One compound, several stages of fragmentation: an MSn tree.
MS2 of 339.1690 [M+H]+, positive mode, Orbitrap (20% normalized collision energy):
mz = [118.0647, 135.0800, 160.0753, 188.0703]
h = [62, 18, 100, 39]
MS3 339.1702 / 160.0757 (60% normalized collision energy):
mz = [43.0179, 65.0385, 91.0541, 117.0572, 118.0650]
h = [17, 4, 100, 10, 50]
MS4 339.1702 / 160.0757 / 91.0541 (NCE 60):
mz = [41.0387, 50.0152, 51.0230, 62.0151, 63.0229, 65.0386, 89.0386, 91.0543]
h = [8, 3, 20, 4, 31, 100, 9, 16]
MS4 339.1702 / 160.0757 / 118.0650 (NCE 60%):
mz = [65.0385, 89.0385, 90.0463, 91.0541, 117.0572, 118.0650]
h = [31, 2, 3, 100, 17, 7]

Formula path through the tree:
C20H23N2O3+, minus C10H13NO2 gives C10H10NO+, minus C3H3NO gives C7H7+
C20H23N2O3+, minus C10H13NO2 gives C10H10NO+, minus C2H2O gives C8H8N+
- Assigned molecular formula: C20H22N2O3
- Identified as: (2S)-1-acetyl-N-[(3-methoxy-5-methylphenyl)methyl]-2,3-dihydro-1H-indole-2-carboxamide
- Molecular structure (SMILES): COc1cc(C)cc(CNC(=O)C2Cc3ccccc3N2C(C)=O)c1
